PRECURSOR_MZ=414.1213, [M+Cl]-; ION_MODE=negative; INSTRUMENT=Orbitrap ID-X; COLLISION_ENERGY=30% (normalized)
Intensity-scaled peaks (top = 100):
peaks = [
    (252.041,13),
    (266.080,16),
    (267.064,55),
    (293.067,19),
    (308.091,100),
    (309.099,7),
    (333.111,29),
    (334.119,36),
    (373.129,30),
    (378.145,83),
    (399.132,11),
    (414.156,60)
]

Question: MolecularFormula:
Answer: C21H21N3O4
Question: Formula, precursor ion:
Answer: C21H21ClN3O4-
